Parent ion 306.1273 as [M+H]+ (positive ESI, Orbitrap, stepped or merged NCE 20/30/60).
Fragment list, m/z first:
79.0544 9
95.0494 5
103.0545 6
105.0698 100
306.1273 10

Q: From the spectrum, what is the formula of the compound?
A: C15H19N3O2S
Q: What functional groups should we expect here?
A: thioether; benzene ring
Q: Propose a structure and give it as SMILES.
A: c1ccc(C)c(CSc2n[nH]c(=O)n2CC2CCCO2)c1
